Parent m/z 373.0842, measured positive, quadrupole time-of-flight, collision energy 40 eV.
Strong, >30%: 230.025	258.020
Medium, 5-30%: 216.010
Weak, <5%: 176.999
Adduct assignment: [M+H]+. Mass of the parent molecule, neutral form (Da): 372.0755. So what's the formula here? C16H15F3N2O3S. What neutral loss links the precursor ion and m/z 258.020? C5H9NO2. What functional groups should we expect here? carboxylic acid, amide, benzene ring, pyrrolidine, thiazole, trifluoromethyl. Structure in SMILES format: O=C(O)C1CCCN1C(=O)CCc1nc2cc(C(F)(F)F)ccc2s1.
